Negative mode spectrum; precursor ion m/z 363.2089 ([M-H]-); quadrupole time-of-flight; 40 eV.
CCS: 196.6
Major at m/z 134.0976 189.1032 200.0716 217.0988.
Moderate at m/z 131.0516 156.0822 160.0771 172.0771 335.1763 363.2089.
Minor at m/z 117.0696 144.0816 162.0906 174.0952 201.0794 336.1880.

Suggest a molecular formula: C23H28N2O2
What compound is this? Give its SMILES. Cc1cccc(C2(C(=O)NCC(=O)Nc3c(C)cc(C)cc3C)CCC2)c1
